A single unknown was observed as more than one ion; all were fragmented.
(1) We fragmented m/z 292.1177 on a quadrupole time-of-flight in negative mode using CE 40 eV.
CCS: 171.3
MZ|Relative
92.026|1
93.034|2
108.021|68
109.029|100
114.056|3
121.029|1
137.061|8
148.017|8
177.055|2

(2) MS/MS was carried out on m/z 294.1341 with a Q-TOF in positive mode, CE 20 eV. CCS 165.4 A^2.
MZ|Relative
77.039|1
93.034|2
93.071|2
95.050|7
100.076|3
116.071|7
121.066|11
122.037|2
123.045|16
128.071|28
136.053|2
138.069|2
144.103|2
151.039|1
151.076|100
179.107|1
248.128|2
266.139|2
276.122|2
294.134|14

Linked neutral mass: 293.1250 from 292.1177 as [M-H]-; 293.1268 from 294.1341 as [M+H]+
Predicted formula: C15H19NO5
Q: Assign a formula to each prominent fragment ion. from the [M-H]- precursor, 148.017 C8H4O3-; 137.061 C8H9O2-; 114.056 C5H8NO2-; 109.029 C6H5O2-; 108.021 C6H4O2-
In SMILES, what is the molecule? CCOc1ccccc1OCC(=O)N(CC(=O)O)C1CC1
